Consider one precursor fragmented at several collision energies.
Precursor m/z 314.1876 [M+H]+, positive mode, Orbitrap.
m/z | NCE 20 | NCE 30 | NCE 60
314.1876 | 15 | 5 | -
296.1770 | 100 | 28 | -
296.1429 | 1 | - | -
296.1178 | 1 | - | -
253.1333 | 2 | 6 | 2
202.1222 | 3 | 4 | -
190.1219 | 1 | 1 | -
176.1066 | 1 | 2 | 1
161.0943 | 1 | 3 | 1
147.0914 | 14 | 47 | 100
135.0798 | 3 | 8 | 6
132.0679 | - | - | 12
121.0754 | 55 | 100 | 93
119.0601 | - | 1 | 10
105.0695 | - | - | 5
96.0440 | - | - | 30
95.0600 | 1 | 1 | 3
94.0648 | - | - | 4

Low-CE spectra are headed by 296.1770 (C18H22N3O+); high-CE spectra are headed by 147.0914 (C9H11N2+).
Q: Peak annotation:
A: 296.1770 C18H22N3O+, 147.0914 C9H11N2+, 132.0679 C8H8N2+, 121.0754 C7H9N2+, 119.0601 C7H7N2+
Q: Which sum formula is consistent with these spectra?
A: C18H23N3O2
Q: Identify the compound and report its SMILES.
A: COc1ccc(C(O)CN2CCN(c3ccccn3)CC2)cc1
Q: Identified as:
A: 1-(4-METHOXYPHENYL)-2-[4-(PYRIDIN-2-YL)PIPERAZIN-1-YL]ETHAN-1-OL
